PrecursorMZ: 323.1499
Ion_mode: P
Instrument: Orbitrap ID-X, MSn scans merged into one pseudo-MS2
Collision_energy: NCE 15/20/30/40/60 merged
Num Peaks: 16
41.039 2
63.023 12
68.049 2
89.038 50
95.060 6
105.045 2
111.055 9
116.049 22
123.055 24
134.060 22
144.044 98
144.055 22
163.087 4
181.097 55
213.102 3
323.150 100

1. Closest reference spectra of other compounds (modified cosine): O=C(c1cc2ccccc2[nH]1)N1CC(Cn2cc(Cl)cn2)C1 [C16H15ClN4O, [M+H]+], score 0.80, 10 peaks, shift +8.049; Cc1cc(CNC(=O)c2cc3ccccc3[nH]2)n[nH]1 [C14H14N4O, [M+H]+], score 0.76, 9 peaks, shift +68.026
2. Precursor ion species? [M+H]+
3. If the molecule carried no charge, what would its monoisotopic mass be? 322.1430
4. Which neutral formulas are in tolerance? C18H18N4O2 (-1.1 ppm), C9H20FN8O2P (-1.4 ppm), C11H23F4N2O2P (-2.2 ppm), C11H15FN10O (+3.7 ppm), C15H24F2O3S (+3.7 ppm); 20 CHNOPSFCl formulas within 5 ppm
5. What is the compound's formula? C18H18N4O2
6. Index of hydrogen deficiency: 12
7. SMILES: C1(Cn2nc(C)ccc2=O)CN(C(=O)c2ccc3cc[nH]c3c2)C1
